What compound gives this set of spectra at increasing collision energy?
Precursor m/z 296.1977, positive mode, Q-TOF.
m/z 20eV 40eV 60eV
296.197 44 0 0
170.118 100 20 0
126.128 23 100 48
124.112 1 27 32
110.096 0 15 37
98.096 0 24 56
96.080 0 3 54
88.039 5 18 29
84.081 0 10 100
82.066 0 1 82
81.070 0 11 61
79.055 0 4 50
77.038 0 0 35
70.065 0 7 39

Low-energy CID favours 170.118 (C9H16NO2+), whereas high-energy CID favours 84.081 (C5H10N+).
1. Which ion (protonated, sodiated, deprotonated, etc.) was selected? [M+H]+
2. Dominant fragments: 170.118 C9H16NO2+; 126.128 C8H16N+; 124.112 C8H14N+; 110.096 C7H12N+; 98.096 C6H12N+; 96.080 C6H10N+; 84.081 C5H10N+; 82.066 C5H8N+
3. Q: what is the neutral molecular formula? C15H25N3O3
4. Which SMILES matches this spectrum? c1(C)noc(CC)c1NC(=O)N1CCCC(CC)(CO)C1
